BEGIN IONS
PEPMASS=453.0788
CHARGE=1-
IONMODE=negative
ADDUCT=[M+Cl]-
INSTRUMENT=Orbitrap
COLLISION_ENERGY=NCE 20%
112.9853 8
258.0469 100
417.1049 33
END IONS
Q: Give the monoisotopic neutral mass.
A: 418.1100
Q: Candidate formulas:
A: C20H20FN2O5P (0.0 ppm), C22H18N4O3S (-1.3 ppm), C15H24ClN6O2PS (-3.3 ppm), C9H22F4N6O4S2 (+3.3 ppm), C17H22O12 (-4.1 ppm); 119 CHNOPSFCl formulas within 5 ppm
Q: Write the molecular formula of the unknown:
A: C22H18N4O3S
Q: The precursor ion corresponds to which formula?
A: C22H18ClN4O3S-
Q: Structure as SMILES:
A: O=C(CSc1ccncc1)Nc1ccc(OCc2nnc(-c3ccccc3)o2)cc1
Q: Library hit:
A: N-{4-[(5-PHENYL-1,3,4-OXADIAZOL-2-YL)METHOXY]PHENYL}-2-(PYRIDIN-4-YLSULFANYL)ACETAMIDE
